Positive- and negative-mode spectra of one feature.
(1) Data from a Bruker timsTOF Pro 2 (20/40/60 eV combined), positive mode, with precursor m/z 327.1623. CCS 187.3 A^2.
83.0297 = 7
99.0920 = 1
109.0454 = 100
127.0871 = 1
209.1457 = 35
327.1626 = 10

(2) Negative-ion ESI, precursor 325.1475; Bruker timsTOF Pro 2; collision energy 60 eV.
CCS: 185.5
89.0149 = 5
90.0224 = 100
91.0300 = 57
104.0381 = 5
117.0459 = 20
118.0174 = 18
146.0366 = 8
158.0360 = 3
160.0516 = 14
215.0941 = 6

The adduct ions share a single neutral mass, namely 326.1550 from 327.1623 as [M+H]+, 326.1548 from 325.1475 as [M-H]-.
Molecular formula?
C18H19FN4O
Assign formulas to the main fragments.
from the [M+H]+ precursor, 209.1457 C12H18FN2+; 109.0454 C7H6F+
Please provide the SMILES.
CC1CN(Cc2ccc(F)cc2)CCN1C(=O)c1cc(C#N)c[nH]1
Name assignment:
5-{4-[(4-fluorophenyl)methyl]-2-methylpiperazine-1-carbonyl}-1H-pyrrole-3-carbonitrile
